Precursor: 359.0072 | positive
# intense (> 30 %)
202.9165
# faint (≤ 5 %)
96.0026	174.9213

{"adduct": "[M+H]+", "neutral_mass": "357.9987", "formula": "C13H15BrN2O3S", "precursor_ion": "C13H16BrN2O3S+", "fragments": "202.9165 C6H4BrOS+, 96.0026 C5H4S+", "smiles": "Cc1csc(C(=O)NC2CC(=O)N(C(C)C)C2=O)c1Br", "instrument": "Bruker timsTOF Pro 2", "collision_energy": "40 eV", "ccs": "170.0"}
